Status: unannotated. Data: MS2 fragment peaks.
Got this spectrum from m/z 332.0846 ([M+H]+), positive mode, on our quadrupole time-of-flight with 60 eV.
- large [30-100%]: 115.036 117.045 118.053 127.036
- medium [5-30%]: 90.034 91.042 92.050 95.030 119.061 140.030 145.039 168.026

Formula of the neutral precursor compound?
C16H11F2N3O3
In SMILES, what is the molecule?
O=C(NC(C(=O)O)c1cc(F)ccc1F)c1ccc2[nH]ncc2c1
